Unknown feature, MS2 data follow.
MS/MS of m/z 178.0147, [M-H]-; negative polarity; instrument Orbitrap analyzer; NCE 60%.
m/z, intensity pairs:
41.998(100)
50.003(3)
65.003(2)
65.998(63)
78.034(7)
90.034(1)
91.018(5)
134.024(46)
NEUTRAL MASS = 179.0219
NEUTRAL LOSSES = CO2 (carbon dioxide) to 134.024
FORMULA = C8H5NO4
GROUPS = carboxylic acid, benzene ring
SMILES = O=C(O)c1ccc2[nH]c(=O)oc2c1
